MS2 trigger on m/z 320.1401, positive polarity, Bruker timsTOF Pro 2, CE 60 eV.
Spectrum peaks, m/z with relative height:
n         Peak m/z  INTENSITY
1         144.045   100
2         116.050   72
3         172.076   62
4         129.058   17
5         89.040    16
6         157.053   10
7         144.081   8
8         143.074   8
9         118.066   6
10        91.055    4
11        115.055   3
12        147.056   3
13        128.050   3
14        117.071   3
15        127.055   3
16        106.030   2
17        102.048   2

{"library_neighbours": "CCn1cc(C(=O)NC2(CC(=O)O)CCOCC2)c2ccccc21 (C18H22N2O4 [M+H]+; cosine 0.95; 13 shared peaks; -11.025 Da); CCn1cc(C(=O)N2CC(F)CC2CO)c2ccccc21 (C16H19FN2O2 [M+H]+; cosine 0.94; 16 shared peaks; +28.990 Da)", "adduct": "[M+H]+", "formula": "C19H17N3O2", "rdbe": "13", "smiles": "CCn1cc(C(=O)Nc2ccc3oc(C)nc3c2)c2ccccc21"}
